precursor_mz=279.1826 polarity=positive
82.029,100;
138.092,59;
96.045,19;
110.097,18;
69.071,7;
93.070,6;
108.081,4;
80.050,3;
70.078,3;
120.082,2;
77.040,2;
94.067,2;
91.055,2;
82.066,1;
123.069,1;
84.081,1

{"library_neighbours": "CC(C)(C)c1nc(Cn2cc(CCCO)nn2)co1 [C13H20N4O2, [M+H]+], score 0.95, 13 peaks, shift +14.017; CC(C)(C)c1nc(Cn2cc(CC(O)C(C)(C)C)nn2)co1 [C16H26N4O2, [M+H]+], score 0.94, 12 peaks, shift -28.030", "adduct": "[M+H]+", "neutral_mass": "278.1743", "candidate_formulas": "C14H22N4O2 (+3.8 ppm), C9H23ClN8 (+6.8 ppm), C11H26N4O2S (-8.4 ppm); 9 CHNOPSFCl formulas within 10 ppm", "formula": "C14H22N4O2", "fragments": "138.092 C8H12NO+; 110.097 C7H12N+; 108.081 C7H10N+; 82.029 C4H4NO+; 80.050 C5H6N+", "smiles": "OC(C)(C)Cc1cn(Cc2coc(C(C)(C)C)n2)nn1", "name": "1-{1-[(2-tert-butyl-1,3-oxazol-4-yl)methyl]-1H-1,2,3-triazol-4-yl}-2-methylpropan-2-ol", "instrument": "Bruker timsTOF Pro 2", "collision_energy": "40 eV", "ccs": "171.3"}
